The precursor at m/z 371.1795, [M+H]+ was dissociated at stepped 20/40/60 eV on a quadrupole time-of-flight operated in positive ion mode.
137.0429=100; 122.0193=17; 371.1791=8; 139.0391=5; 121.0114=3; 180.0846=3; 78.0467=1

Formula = C21H26N2O2S
Name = 1-(6-methoxy-1,2,3,4-tetrahydroquinolin-1-yl)-2-[methyl({[4-(methylsulfanyl)phenyl]methyl})amino]ethan-1-one
Smiles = COc1ccc2c(c1)CCCN2C(=O)CN(C)Cc1ccc(SC)cc1
